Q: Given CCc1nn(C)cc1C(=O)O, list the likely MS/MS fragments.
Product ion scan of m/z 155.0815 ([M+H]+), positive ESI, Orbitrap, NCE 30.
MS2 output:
{"m_z": [83.0601, 111.0915, 155.0814, 109.0758, 56.0492, 127.0500, 96.0679, 42.0337, 82.0285, 109.0395, 137.0708], "h": [100.0, 47.1, 44.0, 12.4, 11.6, 6.8, 5.3, 4.9, 4.7, 4.4, 2.4], "assignment": ["C4H7N2+", "C6H11N2+", "C7H11N2O2+", "C6H9N2+", "", "C5H7N2O2+", "C5H8N2+", "", "", "C5H5N2O+", "C7H9N2O+"]}
